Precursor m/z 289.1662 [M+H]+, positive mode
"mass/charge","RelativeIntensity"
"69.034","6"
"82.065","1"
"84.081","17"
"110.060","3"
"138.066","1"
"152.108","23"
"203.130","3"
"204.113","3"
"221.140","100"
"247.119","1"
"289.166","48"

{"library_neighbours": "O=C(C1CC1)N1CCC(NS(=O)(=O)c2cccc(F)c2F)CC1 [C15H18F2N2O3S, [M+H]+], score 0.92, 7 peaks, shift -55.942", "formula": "C15H20N4O2", "fragments": "221.140 C11H17N4O+; 152.108 C9H14NO+; 84.081 C5H10N+; 69.034 C4H5O+", "diagnostic_ions": "84.081 = tetrahydropyridinium (piperidine type)", "smiles": "Cc1cnc(C(=O)NC2CCN(C(=O)C3CC3)CC2)cn1", "name": "N-(1-cyclopropanecarbonylpiperidin-4-yl)-5-methylpyrazine-2-carboxamide", "instrument": "Bruker timsTOF Pro 2", "collision_energy": "20 eV", "ccs": "169.1"}
